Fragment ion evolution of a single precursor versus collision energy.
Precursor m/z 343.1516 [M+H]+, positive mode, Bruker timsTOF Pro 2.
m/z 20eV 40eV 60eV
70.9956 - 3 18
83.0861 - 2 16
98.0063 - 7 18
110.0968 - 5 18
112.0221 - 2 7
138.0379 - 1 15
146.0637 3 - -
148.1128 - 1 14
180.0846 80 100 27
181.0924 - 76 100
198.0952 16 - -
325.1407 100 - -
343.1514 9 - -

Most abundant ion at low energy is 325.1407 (C16H25N2OS2+); at high energy it is 181.0924 (C10H15NS+).
FRAGMENTS: 325.1407 C16H25N2OS2+; 181.0924 C10H15NS+; 180.0846 C10H14NS+; 138.0379 C7H8NS+; 98.0063 C4H4NS+; 83.0861 C6H11+
FORMULA: C16H26N2O2S2
SMILES: CC(C)CNC(=O)CS(=O)Cc1csc(C2CCCCC2)n1
NAME: 2-[(2-cyclohexyl-1,3-thiazol-4-yl)methanesulfinyl]-N-(2-methylpropyl)acetamide
